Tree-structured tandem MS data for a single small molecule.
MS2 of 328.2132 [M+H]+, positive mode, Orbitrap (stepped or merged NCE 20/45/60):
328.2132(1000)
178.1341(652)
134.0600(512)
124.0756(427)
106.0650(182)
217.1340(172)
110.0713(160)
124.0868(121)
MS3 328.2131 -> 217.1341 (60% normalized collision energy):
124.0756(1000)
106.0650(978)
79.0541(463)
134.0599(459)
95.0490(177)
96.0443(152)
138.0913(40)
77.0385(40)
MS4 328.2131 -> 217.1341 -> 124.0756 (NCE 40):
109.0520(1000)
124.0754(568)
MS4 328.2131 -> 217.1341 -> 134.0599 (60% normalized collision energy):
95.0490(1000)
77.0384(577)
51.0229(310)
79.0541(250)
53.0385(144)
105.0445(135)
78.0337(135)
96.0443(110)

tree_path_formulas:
C18H26N5O+ -(C5H9N3)-> C13H17N2O+ -(C5H9N)-> C8H8NO+
{"formula": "C18H25N5O", "smiles": "CCc1cncc(C(=O)NC2CCCN(c3cc(C)nn3C)C2)c1"}
